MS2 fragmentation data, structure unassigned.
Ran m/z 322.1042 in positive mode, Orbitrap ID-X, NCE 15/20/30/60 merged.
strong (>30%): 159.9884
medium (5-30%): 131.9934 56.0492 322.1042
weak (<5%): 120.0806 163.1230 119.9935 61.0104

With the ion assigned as [M+H]+, the free molecule has mass 322.1042 - 1.0073 = 321.0969.
31 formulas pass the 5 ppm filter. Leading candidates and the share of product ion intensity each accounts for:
C15H19N3OS2 -0.1 ppm, 100%
C11H16FN3O7 -0.9 ppm, 97%
C12H20FN3O2S2 -3.7 ppm, 100%
Result: C15H19N3OS2 (-0.1 ppm, RDBE 8). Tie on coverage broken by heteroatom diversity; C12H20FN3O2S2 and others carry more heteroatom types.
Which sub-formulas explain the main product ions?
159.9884 C5H6NOS2+, loss of C10H14N2
131.9934 C4H6NS2+, loss of C11H14N2O
56.0492 C3H6N+, loss of C12H14N2OS2
Confirmed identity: 2-(4,5-dihydro-1,3-thiazol-2-ylsulfanyl)-1-(4-phenylpiperazin-1-yl)ethanone, C15H19N3OS2, O=C(CSC1=NCCS1)N1CCN(c2ccccc2)CC1
